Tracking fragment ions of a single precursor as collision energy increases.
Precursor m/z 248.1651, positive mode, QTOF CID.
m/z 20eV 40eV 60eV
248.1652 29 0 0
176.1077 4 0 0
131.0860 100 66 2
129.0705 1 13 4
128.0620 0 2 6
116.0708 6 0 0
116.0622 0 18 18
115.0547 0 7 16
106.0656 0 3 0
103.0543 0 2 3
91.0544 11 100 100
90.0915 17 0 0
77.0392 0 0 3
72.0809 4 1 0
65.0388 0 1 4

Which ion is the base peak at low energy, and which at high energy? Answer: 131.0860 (C10H11+) and 91.0544 (C7H7+), respectively.
ADDUCT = [M+H]+
FORMULA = C15H21NO2
SMILES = CCC(CO)NC(=O)C(c1ccccc1)C1CC1
NAME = 2-cyclopropyl-N-(1-hydroxybutan-2-yl)-2-phenylacetamide
